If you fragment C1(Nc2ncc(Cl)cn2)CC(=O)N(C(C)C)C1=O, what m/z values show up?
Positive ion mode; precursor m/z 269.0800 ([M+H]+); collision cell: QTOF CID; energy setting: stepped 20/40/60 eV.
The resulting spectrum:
mz[80.013]=14, mz[98.024]=24, mz[112.990]=28, mz[114.011]=7, mz[129.022]=7, mz[130.017]=26, mz[140.002]=16, mz[140.071]=10, mz[156.033]=100, mz[182.012]=24, mz[241.085]=15, mz[269.081]=11
